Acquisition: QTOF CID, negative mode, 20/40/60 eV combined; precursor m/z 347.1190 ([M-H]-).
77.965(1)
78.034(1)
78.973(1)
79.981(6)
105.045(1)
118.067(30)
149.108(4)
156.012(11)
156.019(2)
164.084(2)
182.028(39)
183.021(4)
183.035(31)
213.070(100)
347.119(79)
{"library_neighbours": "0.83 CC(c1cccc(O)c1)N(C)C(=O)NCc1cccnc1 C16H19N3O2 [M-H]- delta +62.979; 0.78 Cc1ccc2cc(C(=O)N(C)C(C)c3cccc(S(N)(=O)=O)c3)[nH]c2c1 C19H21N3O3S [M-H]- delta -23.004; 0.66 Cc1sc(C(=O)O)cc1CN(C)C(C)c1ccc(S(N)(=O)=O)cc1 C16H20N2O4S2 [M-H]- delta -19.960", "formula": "C16H20N4O3S", "fragments": "213.070 C9H13N2O2S-; 182.028 C8H8NO2S-; 156.012 C6H6NO2S-; 149.108 C9H13N2-; 79.981 H2NO2S-", "name": "1-methyl-3-[(pyridin-3-yl)methyl]-1-[1-(4-sulfamoylphenyl)ethyl]urea", "smiles": "CC(c1ccc(S(N)(=O)=O)cc1)N(C)C(=O)NCc1cccnc1"}
